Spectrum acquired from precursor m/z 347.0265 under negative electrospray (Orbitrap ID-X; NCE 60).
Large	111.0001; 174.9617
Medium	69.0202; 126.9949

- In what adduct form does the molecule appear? [M-H]-
- Calculate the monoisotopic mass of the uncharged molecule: 348.0335
- What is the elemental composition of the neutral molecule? C16H13ClN2O3S
- Functional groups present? sulfone; benzene ring; aryl chloride
- Enter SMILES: Cc1ccccc1-c1noc(CS(=O)(=O)c2ccc(Cl)cc2)n1
